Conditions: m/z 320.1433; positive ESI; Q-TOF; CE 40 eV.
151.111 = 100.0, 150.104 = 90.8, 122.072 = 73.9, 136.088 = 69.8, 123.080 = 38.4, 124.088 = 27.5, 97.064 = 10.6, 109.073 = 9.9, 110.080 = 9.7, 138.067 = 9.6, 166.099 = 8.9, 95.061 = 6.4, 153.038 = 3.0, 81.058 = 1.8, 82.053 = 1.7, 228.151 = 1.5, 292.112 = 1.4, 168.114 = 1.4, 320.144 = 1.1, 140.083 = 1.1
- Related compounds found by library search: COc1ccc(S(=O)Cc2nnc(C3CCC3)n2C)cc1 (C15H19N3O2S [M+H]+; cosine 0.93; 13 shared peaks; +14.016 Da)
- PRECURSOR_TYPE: [M+H]+
- Identify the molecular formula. C16H21N3O2S
- Peak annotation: 153.038 C8H9OS+; 150.104 C8H12N3+; 136.088 C7H10N3+; 124.088 C6H10N3+; 122.072 C6H8N3+
- Which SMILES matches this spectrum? Cc1ccc(S(=O)(=O)Cc2nnc(C3CCC3)n2C)cc1C
